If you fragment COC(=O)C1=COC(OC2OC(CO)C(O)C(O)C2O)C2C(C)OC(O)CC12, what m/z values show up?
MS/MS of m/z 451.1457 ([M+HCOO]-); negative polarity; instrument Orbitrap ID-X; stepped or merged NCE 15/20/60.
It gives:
mz:
44.9979 59.0135 68.9979 89.0242 101.0242 119.0347 141.0556 155.0350 179.0556 243.0865 405.1386 451.1443
RelativeIntensity:
34 10 8 15 24 8 11 22 54 100 49 11
